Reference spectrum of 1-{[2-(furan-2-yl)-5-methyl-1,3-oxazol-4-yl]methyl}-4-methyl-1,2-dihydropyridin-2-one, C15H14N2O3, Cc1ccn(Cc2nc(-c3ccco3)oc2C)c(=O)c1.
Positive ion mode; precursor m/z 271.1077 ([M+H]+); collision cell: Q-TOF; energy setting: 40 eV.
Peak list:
+ <5%:
92.0494 [C6H6N+]	95.0131
++ 5-30%:
69.0334 [C4H5O+]	110.0606 [C6H8NO+]
+++ >30%:
94.0290 [C5H4NO+]	162.0554 [C9H8NO2+]
